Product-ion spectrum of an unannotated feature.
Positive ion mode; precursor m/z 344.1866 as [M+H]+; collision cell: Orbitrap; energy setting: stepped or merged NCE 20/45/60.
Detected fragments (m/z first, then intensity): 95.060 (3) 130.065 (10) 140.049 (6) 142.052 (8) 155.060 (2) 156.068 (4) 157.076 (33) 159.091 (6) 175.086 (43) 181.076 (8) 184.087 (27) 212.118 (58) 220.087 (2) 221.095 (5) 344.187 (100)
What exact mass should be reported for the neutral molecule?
343.1797
What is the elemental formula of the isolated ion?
C21H22N5+
Formula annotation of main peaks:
212.118 C13H14N3+; 184.087 C11H10N3+; 181.076 C12H9N2+; 159.091 C10H11N2+; 157.076 C10H9N2+; 142.052 C9H6N2+; 140.049 C10H6N+; 130.065 C9H8N+
What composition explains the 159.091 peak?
C10H11N2+
Neutral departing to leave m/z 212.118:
C8H8N2
Elemental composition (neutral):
C21H21N5
How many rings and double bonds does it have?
14
Substructure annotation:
nitrile; benzene ring; pyridine; imidazole
Inferred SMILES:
Cc1nc2ccccc2n1C1CN(c2nc3c(cc2C#N)CCCC3)C1
